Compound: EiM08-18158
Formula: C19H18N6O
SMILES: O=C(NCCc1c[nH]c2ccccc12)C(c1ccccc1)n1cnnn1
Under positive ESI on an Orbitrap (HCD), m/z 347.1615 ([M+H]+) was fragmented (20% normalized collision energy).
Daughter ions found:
131.0604 [7]; 144.0807 [15] C10H10N+; 206.0965 [9]; 220.1121 [84]; 232.1121 [19]; 249.1384 [100] C17H17N2+; 260.1068 [15] C18H14NO+; 277.1336 [35] C18H17N2O+
